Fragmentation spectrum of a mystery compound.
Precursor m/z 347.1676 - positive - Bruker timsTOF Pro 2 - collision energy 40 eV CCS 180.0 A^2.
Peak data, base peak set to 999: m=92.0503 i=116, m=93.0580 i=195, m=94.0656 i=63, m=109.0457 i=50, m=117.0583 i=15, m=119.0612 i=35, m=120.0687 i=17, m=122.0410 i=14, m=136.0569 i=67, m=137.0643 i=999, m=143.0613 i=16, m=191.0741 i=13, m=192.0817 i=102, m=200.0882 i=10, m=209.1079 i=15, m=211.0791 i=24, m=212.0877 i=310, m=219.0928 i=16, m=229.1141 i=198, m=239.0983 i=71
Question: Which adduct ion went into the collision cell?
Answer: [M+H]+
Question: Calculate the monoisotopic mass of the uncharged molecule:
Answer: 346.1594
Question: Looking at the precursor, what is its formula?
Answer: C21H20FN4+
Question: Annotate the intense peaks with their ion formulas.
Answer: 229.1141 C14H14FN2+, 212.0877 C14H11FN+, 192.0817 C14H10N+, 137.0643 C8H8FN+, 92.0503 C6H6N+
Question: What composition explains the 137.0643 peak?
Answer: C8H8FN+
Question: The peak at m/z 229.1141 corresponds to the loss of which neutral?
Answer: C7H6N2
Question: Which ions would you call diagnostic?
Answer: 109.0457 = fluorobenzyl
Question: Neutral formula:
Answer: C21H19FN4
Question: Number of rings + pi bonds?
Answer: 14
Question: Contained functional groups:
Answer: secondary amine; benzene ring; pyridine; imidazole; aryl fluoride
Question: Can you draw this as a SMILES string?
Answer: Fc1ccc(C(Cn2cnc3ccccc32)NCc2ccccn2)cc1
